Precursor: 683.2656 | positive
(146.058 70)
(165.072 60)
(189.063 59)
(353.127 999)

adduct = [2M+Na]+
neutral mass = 330.1380
formula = C18H19FN2O3
fragments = 353.127 C18H19FN2NaO3+, 146.058 C7H9NNaO+
smiles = O=C(NC1CCCOc2cc(F)ccc21)c1noc2c1CCCC2
instrument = Bruker timsTOF Pro 2
collision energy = 60 eV
ccs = 266.9
